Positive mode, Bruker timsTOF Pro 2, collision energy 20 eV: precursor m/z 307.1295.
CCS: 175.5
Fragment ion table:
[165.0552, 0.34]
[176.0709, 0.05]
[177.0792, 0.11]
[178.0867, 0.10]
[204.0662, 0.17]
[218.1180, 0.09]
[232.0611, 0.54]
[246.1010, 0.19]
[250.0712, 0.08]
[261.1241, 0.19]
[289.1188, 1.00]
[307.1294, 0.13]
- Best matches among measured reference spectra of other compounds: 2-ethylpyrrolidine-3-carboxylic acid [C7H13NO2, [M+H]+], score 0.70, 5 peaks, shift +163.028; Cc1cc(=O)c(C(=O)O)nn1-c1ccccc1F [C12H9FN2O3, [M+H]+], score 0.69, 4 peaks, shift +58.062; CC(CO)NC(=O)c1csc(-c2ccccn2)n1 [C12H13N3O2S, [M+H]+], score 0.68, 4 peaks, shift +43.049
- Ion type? [M+H]+
- Which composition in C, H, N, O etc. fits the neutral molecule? C15H18N2O5
- Fragment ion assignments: 289.1188 C15H17N2O4+, 261.1241 C14H17N2O3+, 246.1010 C13H14N2O3+, 232.0611 C12H10NO4+, 204.0662 C11H10NO3+
- Does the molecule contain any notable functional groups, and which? amide; alcohol; methoxy; benzene ring
- Deduced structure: COc1ccc(OC)c(-c2cc(C(=O)NCC(C)O)no2)c1
- So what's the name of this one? 5-(2,5-dimethoxyphenyl)-N-[(2S)-2-hydroxypropyl]-1,2-oxazole-3-carboxamide
